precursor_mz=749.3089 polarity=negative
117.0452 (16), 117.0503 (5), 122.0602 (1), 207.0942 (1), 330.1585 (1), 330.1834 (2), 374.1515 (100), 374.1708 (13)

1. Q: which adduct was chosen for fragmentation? [2M-H]-
2. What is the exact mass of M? 375.1583
3. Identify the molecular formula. C22H21N3O3
4. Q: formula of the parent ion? C44H41N6O6-
5. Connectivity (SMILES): c1c(CNC(=O)C23CC(C(=O)O)(C2)C3)cccc1Cn1cnc2ccccc21
6. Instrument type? Bruker timsTOF Pro 2
7. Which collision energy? 40 eV
8. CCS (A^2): 281.1
